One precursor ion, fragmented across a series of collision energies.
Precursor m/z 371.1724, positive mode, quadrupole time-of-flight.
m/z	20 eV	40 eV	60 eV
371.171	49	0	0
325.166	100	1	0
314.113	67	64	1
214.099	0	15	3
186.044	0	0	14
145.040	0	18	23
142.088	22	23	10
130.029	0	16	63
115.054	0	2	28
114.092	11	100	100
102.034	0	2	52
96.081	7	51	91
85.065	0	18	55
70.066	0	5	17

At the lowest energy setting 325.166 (C18H21N4O2+) is the base peak; at the highest, 114.092 (C6H12NO+) is.
{"adduct": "[M+H]+", "fragments": "325.166 C18H21N4O2+, 314.113 C16H16N3O4+, 214.099 C12H12N3O+, 186.044 C10H6N2O2+, 145.040 C8H5N2O+, 142.088 C7H12NO2+, 130.029 C8H4NO+, 114.092 C6H12NO+", "formula": "C19H22N4O4", "smiles": "C=CCNC(=O)c1cccc(-c2noc(CN3CCCCC(O)C3=O)n2)c1", "name": "3-{5-[(3-hydroxy-2-oxoazepan-1-yl)methyl]-1,2,4-oxadiazol-3-yl}-N-(prop-2-en-1-yl)benzamide"}
